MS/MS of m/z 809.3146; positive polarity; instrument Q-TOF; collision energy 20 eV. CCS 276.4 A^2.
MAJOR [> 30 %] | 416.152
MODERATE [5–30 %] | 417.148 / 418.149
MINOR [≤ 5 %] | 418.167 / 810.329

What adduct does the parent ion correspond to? [2M+Na]+. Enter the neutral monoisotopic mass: 393.1623. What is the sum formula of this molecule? C21H23N5OS.
